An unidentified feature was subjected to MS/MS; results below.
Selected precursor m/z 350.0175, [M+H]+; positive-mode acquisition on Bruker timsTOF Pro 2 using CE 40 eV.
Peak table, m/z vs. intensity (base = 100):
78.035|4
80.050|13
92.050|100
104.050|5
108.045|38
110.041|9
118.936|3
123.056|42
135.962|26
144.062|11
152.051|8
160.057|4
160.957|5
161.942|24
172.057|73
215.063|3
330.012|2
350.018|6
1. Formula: C12H10ClF2N3O3S
2. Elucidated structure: O=C(NCc1cccnc1OCC(F)F)c1snc(O)c1Cl
